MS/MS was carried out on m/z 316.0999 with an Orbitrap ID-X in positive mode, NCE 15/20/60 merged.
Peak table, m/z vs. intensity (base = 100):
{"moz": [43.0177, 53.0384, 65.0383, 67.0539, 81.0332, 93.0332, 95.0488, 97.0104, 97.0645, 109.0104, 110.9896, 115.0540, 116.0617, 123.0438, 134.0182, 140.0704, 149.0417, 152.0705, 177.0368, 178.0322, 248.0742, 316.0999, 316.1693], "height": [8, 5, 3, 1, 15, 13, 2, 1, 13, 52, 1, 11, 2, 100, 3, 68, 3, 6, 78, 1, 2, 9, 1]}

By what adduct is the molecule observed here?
[M+H]+
Computed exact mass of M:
315.0929
Formula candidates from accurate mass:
C17H17NO3S (-0.9 ppm), C9H19ClFN5O2S (-1.8 ppm), C11H18N5O2PS (+2.4 ppm), C11H20Cl2FN3O2 (+3.1 ppm), C10H20ClFN3O3P (+3.6 ppm); 24 CHNOPSFCl formulas within 5 ppm
Best-fit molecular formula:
C17H17NO3S
Structure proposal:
Cc1cc(C(=O)NCC(c2ccsc2)c2ccco2)c(C)o1
What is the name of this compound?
N-[2-(furan-2-yl)-2-(thiophen-3-yl)ethyl]-2,5-dimethylfuran-3-carboxamide
